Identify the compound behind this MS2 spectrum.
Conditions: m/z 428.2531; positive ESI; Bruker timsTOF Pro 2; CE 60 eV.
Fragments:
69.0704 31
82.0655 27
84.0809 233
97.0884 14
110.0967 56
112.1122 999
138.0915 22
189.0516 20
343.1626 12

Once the [M+H]+ adduct is accounted for, M = 428.2531 - 1.0073 = 427.2458 Da.
Formula: C22H32F3N3O2, +2.7 ppm, RDBE 7 (one of 71 candidates at 10 ppm).
The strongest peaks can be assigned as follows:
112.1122 C7H14N+, loss of C15H19F3N2O2
110.0967 C7H12N+, loss of C15H21F3N2O2
84.0809 C5H10N+, loss of C17H23F3N2O2; tetrahydropyridinium (piperidine type)
69.0704 C5H9+, loss of C17H24F3N3O2
Pieces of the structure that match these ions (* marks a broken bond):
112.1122 *C1CCN(CC)CC1
110.0967 *C1CCN(CC)CC1
So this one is 1'-ethyl-N-{2-[4-(trifluoromethoxy)phenyl]ethyl}-[1,4'-bipiperidine]-4-carboxamide, C22H32F3N3O2, with SMILES CCN1CCC(N2CCC(C(=O)NCCc3ccc(OC(F)(F)F)cc3)CC2)CC1.
